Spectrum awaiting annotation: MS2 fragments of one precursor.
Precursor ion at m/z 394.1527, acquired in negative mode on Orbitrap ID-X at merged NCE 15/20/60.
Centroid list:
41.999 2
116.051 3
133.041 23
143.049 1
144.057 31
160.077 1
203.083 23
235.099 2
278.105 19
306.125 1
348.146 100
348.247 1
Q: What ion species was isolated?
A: [M+HCOO]-
Q: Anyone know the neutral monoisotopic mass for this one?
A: 349.1539
Q: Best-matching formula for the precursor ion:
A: C20H20N5O4-
Q: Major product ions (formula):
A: 348.146 C19H18N5O2-; 278.105 C15H12N5O-; 203.083 C11H11N2O2-; 144.057 C8H6N3-; 133.041 C7H5N2O-
Q: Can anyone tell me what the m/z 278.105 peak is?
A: C15H12N5O-
Q: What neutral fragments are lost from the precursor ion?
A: CH2O2 (formic acid from the adduct) to 348.146
Q: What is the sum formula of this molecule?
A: C19H19N5O2
Q: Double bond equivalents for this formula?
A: 13
Q: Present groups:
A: amide, benzene ring
Q: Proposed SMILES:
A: CC(C)C(=O)Nc1cccc(NC(=O)c2cccc(-c3ncn[nH]3)c2)c1
